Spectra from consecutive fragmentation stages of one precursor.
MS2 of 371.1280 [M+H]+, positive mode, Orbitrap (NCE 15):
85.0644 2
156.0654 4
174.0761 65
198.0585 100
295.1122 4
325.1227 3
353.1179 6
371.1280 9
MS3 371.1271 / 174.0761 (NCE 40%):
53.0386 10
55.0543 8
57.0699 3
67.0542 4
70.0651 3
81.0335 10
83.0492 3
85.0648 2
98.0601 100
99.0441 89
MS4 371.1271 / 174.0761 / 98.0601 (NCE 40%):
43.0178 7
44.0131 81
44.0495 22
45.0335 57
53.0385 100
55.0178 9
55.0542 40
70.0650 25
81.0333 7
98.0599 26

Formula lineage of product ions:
C16H23N2O6S+, minus C9H11NO2S gives C7H12NO4+, minus C2H4O3 gives C5H8NO+
1. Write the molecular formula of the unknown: C16H22N2O6S
2. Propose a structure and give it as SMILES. CC(NC(=O)C1(C(=O)O)CCOCC1)c1cccc(NS(C)(=O)=O)c1
